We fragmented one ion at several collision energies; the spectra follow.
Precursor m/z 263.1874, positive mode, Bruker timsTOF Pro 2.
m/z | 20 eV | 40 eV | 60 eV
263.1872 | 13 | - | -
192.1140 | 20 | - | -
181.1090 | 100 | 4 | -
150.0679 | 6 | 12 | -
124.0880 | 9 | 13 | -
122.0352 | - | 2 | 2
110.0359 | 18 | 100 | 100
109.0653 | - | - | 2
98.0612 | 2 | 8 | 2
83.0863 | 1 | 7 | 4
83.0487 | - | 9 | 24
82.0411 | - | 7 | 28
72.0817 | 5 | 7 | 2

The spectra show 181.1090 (C8H13N4O+) as the strongest signal at low energy, with 110.0359 (C4H4N3O+) taking its place at high energy.
{"adduct": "[M+H]+", "formula": "C14H22N4O", "smiles": "C=CCN(C)C(=O)Nc1ccnn1C1CCCCC1"}
